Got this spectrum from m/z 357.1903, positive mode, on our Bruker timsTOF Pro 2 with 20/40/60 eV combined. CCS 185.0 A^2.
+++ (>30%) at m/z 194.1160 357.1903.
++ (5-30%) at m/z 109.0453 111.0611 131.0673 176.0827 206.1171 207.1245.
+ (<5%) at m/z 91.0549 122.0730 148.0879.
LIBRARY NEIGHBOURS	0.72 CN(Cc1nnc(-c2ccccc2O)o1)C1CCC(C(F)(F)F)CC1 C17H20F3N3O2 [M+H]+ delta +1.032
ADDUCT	[M+H]+
CANDIDATE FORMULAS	C12H29N4O6P (+1.6 ppm), C17H23F3N4O (+1.8 ppm), C11H25FN6O6 (+3.0 ppm); 51 CHNOPSFCl formulas within 10 ppm
FORMULA	C17H23F3N4O
FRAGMENTS	207.1245 C10H15N4O+, 194.1160 C9H15F3N+, 176.0827 C9H10N3O+, 131.0673 C7H9F2+, 109.0453 C7H6F+
GROUPS	tertiary amine, pyrazole, trifluoromethyl
SMILES	Cc1c(-c2cc(CN(C)C3CCCCC3C(F)(F)F)on2)cnn1C
